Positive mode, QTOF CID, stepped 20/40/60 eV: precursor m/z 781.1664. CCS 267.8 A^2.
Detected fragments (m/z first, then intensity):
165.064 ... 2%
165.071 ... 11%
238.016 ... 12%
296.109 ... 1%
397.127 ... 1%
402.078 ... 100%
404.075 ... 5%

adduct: [2M+Na]+
formula: C18H18FNO5S
smiles: COc1cc2c(cc1F)CCC2NS(=O)(=O)c1ccc2c(c1)OCCO2
name: N-(5-fluoro-6-methoxy-2,3-dihydro-1H-inden-1-yl)-2,3-dihydro-1,4-benzodioxine-6-sulfonamide
